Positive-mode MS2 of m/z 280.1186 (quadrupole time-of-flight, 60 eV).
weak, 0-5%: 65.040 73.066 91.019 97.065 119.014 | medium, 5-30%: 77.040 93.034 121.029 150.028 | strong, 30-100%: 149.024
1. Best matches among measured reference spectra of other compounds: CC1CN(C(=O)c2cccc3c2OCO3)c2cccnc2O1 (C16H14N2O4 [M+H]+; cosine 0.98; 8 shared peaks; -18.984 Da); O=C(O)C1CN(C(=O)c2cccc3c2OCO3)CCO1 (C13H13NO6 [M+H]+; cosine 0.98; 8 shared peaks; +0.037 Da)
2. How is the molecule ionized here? [M+H]+
3. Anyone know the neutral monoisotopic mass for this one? 279.1107
4. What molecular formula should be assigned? C14H17NO5
5. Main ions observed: 149.024 C8H5O3+, 121.029 C7H5O2+, 93.034 C6H5O+, 91.019 C6H3O+, 77.040 C6H5+
6. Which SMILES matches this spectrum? CCC(C)(CC(=O)O)NC(=O)c1cccc2c1OCO2
